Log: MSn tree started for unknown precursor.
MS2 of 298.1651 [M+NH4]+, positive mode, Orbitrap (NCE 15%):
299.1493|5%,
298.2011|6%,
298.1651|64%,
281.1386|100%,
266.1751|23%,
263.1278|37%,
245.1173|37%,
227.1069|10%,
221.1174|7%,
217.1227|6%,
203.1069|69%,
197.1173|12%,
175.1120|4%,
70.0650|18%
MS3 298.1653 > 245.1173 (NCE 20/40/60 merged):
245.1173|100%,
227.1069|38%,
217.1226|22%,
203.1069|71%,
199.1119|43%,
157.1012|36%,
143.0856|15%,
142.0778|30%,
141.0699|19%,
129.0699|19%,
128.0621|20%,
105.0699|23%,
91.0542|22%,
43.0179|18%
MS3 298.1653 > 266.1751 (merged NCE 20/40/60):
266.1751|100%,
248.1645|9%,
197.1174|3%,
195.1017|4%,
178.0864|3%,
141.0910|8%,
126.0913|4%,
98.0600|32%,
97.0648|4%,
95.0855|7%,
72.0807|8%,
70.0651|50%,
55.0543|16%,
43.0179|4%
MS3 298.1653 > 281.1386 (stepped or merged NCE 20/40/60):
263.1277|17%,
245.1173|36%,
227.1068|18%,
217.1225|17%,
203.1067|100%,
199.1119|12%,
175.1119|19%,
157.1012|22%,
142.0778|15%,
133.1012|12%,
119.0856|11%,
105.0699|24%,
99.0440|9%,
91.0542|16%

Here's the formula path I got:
C15H24NO5+ -(H7NO2)-> C15H17O3+
C15H24NO5+ -(O2)-> C15H24NO3+
C15H24NO5+ -(H3N)-> C15H21O5+
Proposed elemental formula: C15H20O5. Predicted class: Lipids and lipid-like molecules > Prenol lipids > Terpene lactones. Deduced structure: C=C1C(=O)OC2C1CCC(C)C1(CCC(=O)O1)C2(C)O.
